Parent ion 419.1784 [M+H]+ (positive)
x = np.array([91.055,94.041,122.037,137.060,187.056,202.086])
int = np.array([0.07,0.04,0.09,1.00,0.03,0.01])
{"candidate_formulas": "C22H24F2N2O4 (+1.7 ppm), C17H25ClF2N6O2 (+3.7 ppm), C20H32ClFN2S2 (+7.6 ppm), C22H30N2O2S2 (-9.0 ppm), C15H24ClF5N6 (+9.6 ppm); 153 CHNOPSFCl formulas within 10 ppm", "formula": "C22H24F2N2O4", "smiles": "COc1cc(CN(C)C(=O)c2ccc(CN3CCCC3=O)cc2)ccc1OC(F)F", "instrument": "Bruker timsTOF Pro 2", "collision_energy": "60 eV", "ccs": "192.5"}
